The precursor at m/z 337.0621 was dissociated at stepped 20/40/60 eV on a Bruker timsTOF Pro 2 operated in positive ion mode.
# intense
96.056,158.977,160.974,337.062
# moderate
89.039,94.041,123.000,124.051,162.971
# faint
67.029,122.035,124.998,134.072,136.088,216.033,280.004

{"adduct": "[M+H]+", "neutral_mass": "336.0545", "formula": "C15H14Cl2N4O", "smiles": "Nc1nccnc1C(=O)N(Cc1ccc(Cl)c(Cl)c1)C1CC1"}
